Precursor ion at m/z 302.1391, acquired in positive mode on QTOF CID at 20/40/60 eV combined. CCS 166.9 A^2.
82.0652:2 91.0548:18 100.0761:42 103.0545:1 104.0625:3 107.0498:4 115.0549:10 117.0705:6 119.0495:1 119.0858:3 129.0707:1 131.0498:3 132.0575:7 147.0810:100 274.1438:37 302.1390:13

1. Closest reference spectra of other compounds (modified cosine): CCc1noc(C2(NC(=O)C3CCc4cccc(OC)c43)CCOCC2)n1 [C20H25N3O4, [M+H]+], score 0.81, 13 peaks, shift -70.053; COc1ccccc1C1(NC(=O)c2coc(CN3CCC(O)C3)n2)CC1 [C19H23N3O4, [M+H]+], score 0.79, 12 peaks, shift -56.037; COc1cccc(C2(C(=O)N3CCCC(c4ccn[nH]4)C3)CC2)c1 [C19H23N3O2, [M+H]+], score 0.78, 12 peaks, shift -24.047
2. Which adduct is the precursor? [M+H-NH3]+
3. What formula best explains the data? C17H22N2O4
4. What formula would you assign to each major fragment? 274.1438 C16H20NO3+, 147.0810 C10H11O+, 115.0549 C9H7+, 100.0761 C5H10NO+, 91.0548 C7H7+
5. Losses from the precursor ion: CO (carbon monoxide) to 274.1438
6. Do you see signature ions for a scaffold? 107.0498 = hydroxybenzyl, 100.0761 = methylene-morpholinium, 91.0548 = benzyl/tropylium
7. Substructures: amide; methoxy; benzene ring; morpholine
8. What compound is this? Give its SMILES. COc1ccc2c(c1)C(C(=O)N1CCOC(C)C1C(N)=O)CC2
